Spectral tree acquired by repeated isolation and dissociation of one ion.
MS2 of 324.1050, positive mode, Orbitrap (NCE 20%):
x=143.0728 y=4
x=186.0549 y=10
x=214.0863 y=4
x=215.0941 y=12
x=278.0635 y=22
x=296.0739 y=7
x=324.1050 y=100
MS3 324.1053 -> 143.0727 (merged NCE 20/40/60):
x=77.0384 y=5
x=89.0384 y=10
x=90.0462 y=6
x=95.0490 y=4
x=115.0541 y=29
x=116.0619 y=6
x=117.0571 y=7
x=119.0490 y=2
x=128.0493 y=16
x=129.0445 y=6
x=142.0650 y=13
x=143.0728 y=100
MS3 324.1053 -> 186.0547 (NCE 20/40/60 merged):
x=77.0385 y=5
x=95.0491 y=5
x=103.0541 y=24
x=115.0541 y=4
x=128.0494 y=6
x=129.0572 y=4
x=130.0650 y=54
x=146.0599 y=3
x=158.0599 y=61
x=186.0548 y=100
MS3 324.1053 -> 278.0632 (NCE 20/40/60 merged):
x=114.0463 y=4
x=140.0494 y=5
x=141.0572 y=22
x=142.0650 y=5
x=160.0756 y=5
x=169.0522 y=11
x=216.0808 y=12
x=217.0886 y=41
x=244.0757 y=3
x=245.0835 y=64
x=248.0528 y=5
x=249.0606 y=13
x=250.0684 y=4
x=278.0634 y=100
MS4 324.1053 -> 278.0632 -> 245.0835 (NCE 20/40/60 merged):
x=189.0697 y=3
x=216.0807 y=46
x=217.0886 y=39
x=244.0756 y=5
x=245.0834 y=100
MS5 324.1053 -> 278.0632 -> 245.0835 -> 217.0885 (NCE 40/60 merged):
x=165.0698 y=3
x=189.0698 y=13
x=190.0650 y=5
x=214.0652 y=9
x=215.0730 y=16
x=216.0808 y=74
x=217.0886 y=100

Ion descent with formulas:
C19H18NO2S+ -(C9H9O2S)-> C10H9N+
C19H18NO2S+ -(C8H10S)-> C11H8NO2+
C19H18NO2S+ -(C2H6O)-> C17H12NOS+ -(HS)-> C17H11NO+ -(CO)-> C16H11N+
Adduct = [M+H]+
Formula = C19H17NO2S
Smiles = CCOC(=O)c1cc2ccccc2nc1CSc1ccccc1
